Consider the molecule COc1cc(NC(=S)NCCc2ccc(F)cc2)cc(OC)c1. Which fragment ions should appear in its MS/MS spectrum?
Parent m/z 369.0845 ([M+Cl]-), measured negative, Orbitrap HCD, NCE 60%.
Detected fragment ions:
# ≤ 5 %
145.0262
# 5–30 %
57.9751; 145.0399; 146.0294; 162.0425; 177.0659
# > 30 %
137.0474; 152.0708
